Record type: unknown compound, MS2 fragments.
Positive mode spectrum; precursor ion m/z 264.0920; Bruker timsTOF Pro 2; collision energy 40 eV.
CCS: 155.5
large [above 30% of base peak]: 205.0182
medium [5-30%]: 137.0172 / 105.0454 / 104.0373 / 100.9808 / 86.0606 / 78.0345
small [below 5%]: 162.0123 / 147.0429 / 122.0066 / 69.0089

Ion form [M+H]+; neutral M computed as 264.0920 - 1.0073 = 263.0847.
20 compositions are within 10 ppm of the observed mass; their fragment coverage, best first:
C11H13N5OS +2.4 ppm, 100%
C9H15FN3O3P +4.6 ppm, 94%
C8H11F2N5O3 +6.6 ppm, 91%
C10H15ClFN3O2 +4.0 ppm, 78%
C11H19ClNO2P +2.0 ppm, 70%
Taking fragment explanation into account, C11H13N5OS ranks highest (+2.4 ppm; RDBE 8).
Annotated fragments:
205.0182 C8H5N4OS+, loss of C3H9N
86.0606 C4H8NO+, loss of C7H6N4S
78.0345 C5H4N+, loss of C6H10N4OS
Cleaved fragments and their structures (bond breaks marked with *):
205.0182 *C(=O)Nc1nnc(-c2ccccn2)s1
86.0606 *C(=O)N(C)CC
78.0345 *c1ccccn1
Best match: c1cccnc1-c1nnc(NC(=O)N(C)CC)s1 [C11H13N5OS]
